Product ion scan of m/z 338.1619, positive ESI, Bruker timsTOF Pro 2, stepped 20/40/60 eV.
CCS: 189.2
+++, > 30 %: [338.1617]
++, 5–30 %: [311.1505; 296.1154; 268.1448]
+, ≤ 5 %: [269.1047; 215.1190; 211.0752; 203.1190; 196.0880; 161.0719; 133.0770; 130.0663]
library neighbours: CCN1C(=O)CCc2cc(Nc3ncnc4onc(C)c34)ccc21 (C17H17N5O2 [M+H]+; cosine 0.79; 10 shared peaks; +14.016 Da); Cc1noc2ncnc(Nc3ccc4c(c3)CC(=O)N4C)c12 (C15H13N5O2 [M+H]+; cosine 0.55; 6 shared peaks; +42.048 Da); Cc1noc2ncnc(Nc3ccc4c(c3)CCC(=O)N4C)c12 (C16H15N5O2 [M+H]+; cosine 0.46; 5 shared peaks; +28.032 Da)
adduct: [M+H]+
neutral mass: 337.1539
formula: C18H19N5O2
fragments: 296.1154 C15H14N5O2+; 203.1190 C12H15N2O+; 161.0719 C9H9N2O+
groups: lactam, aniline nitrogen, benzene ring, pyrimidine
name: 6-({3-methyl-[1,2]oxazolo[5,4-d]pyrimidin-4-yl}amino)-1-propyl-1,2,3,4-tetrahydroquinolin-2-one
smiles: Cc1noc2ncnc(Nc3ccc4c(c3)CCC(=O)N4CCC)c12
